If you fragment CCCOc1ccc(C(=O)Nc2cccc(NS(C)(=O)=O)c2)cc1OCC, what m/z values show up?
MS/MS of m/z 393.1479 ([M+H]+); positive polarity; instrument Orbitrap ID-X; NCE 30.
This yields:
strong (>30%): 165.0546 [C9H9O3+] 207.1016 [C12H15O3+]
medium (5-30%): 111.0440 139.0753 [C8H11O2+]
weak (<5%): 134.0474 [C7H6N2O+] 137.0233 179.0704 [C10H11O3+] 181.1223 [C11H17O2+] 187.0536 [C7H11N2O2S+] 351.1005 [C16H19N2O5S+] 393.1469 [C19H25N2O5S+]
